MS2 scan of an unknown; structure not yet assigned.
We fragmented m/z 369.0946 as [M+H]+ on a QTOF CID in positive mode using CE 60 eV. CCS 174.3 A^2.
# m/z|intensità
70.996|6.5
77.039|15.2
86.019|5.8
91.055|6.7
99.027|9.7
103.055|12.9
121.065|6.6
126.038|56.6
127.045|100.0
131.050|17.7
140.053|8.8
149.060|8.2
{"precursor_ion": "C16H21N2O4S2+", "fragments": "131.050 C9H7O+, 127.045 C6H9NS+, 126.038 C6H8NS+", "formula": "C16H20N2O4S2", "groups": "carboxylic acid, sulfonamide, benzene ring, thiazole", "smiles": "Cc1nc(C)c(CCNS(=O)(=O)c2cc(C(=O)O)c(C)cc2C)s1"}
